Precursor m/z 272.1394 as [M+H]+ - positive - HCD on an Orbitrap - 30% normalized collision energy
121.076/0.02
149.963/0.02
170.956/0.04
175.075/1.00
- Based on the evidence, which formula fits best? C15H17N3O2
- Can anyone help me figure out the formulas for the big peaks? 175.075 C11H11O2+
- Total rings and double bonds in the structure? 9
- Give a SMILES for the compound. CC1(C)COc2ccc(C(=O)NCc3ccn[nH]3)cc21
